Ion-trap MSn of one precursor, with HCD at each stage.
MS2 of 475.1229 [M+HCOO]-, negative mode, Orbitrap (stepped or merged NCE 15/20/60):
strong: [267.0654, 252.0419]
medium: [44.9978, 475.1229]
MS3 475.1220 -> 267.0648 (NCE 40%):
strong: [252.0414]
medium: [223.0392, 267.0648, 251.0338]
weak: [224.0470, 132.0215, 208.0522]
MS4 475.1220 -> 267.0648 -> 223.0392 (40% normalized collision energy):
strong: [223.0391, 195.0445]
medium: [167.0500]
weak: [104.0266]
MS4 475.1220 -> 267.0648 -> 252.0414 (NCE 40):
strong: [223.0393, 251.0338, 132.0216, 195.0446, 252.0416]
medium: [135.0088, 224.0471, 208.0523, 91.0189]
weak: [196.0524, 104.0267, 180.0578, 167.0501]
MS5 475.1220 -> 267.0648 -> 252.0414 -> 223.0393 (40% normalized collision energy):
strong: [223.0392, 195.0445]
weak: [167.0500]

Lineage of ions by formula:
C23H23O11- -(C7H12O7)-> C16H11O4- -(C2H4O)-> C14H7O3-
C23H23O11- -(C7H12O7)-> C16H11O4- -(CH3)-> C15H8O4- -(CHO)-> C14H7O3-
FORMULA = C22H22O9
NP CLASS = Shikimates and Phenylpropanoids / Isoflavonoids
SMILES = COc1ccc(-c2coc3cc(OC4OC(CO)C(O)C(O)C4O)ccc3c2=O)cc1
NAME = Ononin
